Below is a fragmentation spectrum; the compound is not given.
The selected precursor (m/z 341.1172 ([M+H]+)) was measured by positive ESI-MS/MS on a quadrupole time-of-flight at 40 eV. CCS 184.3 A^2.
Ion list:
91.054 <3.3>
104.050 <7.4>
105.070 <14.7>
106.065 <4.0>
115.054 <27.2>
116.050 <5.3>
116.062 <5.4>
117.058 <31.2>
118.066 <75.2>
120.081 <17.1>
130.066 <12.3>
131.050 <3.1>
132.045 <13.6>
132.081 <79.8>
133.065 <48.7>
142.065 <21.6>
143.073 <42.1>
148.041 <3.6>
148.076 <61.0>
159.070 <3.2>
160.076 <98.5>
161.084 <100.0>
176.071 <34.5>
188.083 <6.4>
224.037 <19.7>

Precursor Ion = C15H21N2O5S+
Formula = C15H20N2O5S
Groups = carboxylic acid; lactam; sulfonamide; benzene ring
Smiles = C1CCc2cc(S(=O)(=O)N(CCC)CC(=O)O)ccc2NC1=O
Name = 2-(N-propyl-2-oxo-2,3,4,5-tetrahydro-1H-1-benzazepine-7-sulfonamido)acetic acid
